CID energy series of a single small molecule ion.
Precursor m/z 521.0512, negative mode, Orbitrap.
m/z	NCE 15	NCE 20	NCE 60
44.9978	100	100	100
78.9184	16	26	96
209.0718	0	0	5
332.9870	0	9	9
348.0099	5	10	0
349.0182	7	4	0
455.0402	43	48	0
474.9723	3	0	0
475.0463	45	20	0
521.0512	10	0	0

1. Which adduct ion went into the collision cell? [M+HCOO]-
2. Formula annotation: C22H19BrF2N2O3
3. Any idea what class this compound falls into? Benzoic acids and derivatives
4. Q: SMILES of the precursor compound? CNC(=O)c1ccc(C)c(-n2c(C)cc(OCc3ccc(F)cc3F)c(Br)c2=O)c1
